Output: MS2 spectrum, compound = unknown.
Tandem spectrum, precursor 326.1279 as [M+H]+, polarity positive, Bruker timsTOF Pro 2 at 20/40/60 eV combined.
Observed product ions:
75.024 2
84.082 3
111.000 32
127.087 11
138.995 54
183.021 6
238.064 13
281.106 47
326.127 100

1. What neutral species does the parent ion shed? CH3NO (formamide (or NH3 + CO)) to 281.106
2. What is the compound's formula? C15H20ClN3O3
3. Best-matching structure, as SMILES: CN(CC(N)=O)CC1CN(C(=O)c2cccc(Cl)c2)CCO1
